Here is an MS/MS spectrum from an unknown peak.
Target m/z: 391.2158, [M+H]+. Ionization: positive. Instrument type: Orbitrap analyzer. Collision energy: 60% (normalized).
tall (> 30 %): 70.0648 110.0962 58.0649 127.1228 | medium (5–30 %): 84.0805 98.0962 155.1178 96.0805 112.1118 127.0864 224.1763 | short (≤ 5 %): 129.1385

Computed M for [M+H]+: 391.2158 - 1.0073 = 390.2085
The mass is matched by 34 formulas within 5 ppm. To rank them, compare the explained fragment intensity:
C20H30N4O2S -1.1 ppm, 100%
C17H28F2N4O4 +1.7 ppm, 100%
C22H31ClN2O2 +2.9 ppm, 100%
C21H31N2O3P +3.3 ppm, 100%
C20H27FN4O3 +4.6 ppm, 100%
NOTE: C20H30N4O2S and C17H28F2N4O4 tie on coverage -> reporting C20H30N4O2S (-1.1 ppm, RDBE 8)
Here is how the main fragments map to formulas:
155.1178 C8H15N2O+, loss of C12H16N2OS
127.1228 C7H15N2+, loss of C13H16N2O2S
112.1118 C7H14N+, loss of C13H17N3O2S
110.0962 C7H12N+, loss of C13H19N3O2S
98.0962 C6H12N+, loss of C14H19N3O2S
96.0805 C6H10N+, loss of C14H21N3O2S
84.0805 C5H10N+, loss of C15H21N3O2S; tetrahydropyridinium (piperidine type)
70.0648 C4H8N+, loss of C16H23N3O2S; pyrrolinium (proline/pyrrolidine immonium)
58.0649 C3H8N+, loss of C17H23N3O2S
Structural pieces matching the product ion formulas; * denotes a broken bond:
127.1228 *CN1CCCC(CN*)C1
112.1118 *CC1CCCN(C*)C1
110.0962 *CC1CCCN(C*)C1
84.0805 *C1CCCN(*)C1
The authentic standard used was N-{[1-(2-oxo-2-{4H,5H,6H,7H-thieno[3,2-c]pyridin-5-yl}ethyl)piperidin-3-yl]methyl}pyrrolidine-2-carboxamide, C20H30N4O2S, SMILES O=C(NCC1CCCN(CC(=O)N2CCc3sccc3C2)C1)C1CCCN1.
